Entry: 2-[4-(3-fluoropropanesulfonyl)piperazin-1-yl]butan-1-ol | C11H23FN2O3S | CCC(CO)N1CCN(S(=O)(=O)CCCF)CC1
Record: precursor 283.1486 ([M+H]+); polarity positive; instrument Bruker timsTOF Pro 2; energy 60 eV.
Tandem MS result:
big peaks (over 30%) at m/z 127.1240 85.0769 98.0969.
mid-size peaks (5 to 30%) at m/z 84.0813 84.0684 99.0926 83.0609 72.0818.
small peaks (up to 5%) at m/z 96.0813 70.0659 129.1028 87.0928.
